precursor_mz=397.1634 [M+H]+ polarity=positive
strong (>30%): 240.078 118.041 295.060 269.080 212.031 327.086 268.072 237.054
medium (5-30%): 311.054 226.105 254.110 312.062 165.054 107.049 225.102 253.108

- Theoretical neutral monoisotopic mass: 396.1573
- Formula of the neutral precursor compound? C23H24O6
- Annotated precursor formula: C23H25O6+
- Main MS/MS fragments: 295.060 C17H11O5+; 240.078 C15H12O3+; 118.041 C8H6O+
- Compound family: Isoflavonoids / Isoflav-2-enes
- Structure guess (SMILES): CCCCCOC(=O)COc1ccc2c(=O)c(-c3ccccc3OC)coc2c1
- MS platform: Orbitrap ID-X
- CE: NCE 60%
